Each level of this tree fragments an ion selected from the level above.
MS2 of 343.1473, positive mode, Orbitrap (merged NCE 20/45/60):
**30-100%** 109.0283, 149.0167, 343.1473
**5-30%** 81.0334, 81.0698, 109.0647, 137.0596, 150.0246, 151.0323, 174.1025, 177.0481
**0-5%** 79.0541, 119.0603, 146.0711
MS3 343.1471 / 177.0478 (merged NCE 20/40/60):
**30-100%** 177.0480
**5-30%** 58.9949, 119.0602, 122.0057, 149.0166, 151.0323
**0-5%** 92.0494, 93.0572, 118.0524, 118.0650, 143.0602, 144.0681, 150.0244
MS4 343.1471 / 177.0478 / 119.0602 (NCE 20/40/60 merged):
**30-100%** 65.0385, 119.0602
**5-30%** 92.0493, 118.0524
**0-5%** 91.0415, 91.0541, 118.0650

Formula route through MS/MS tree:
C19H23N2O2S+, minus C10H14O2 gives C9H9N2S+, minus C2H2S gives C7H7N2+
1. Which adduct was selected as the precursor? [M+H]+
2. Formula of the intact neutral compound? C19H22N2O2S
3. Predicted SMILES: CCC(C)Oc1ccc(OCCSc2nc3ccccc3[nH]2)cc1
